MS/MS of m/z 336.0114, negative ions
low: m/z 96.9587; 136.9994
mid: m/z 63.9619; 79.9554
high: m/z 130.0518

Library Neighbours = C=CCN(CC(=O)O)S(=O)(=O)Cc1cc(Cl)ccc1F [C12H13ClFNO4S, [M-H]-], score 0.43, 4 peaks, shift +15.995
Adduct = [M-H]-
Neutral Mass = 337.0187
Formula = C12H13ClFNO5S
Smiles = O=C(O)C1CN(S(=O)(=O)Cc2ccc(F)cc2Cl)CCO1
Name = 4-[(2-chloro-4-fluorophenyl)methanesulfonyl]morpholine-2-carboxylic acid
Instrument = Bruker timsTOF Pro 2
Collision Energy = 60 eV
Ccs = 174.2
